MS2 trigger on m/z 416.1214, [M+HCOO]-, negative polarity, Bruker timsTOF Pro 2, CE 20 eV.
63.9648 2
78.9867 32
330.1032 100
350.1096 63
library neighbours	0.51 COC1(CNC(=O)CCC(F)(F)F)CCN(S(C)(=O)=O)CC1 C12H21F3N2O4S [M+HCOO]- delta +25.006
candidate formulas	C15H19F2N5O2S (+1.2 ppm), C10H22FN7O3S2 (+6.0 ppm), C15H24F3NO2S2 (+8.5 ppm); 99 CHNOPSFCl formulas within 10 ppm
formula	C15H19F2N5O2S
smiles	CS(=O)(=O)N1CCc2c(cccc2NCc2ncnn2CC(F)F)C1
